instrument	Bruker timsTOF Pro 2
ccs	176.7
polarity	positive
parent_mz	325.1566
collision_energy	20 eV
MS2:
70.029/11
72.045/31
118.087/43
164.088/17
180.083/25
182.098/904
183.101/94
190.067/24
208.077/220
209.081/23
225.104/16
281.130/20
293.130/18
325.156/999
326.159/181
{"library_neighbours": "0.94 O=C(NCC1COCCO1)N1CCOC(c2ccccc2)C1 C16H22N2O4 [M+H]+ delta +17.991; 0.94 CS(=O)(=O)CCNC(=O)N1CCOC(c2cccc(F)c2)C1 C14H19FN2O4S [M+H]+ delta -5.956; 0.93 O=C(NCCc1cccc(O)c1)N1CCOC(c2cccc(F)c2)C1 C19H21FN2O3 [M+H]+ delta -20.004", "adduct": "[M+H]+", "formula": "C16H21FN2O4", "fragments": "208.077 C11H11FNO2+; 182.098 C10H13FNO+; 118.087 C5H12NO2+", "smiles": "COC1COCC1NC(=O)N1CCOC(c2ccc(F)cc2)C1"}
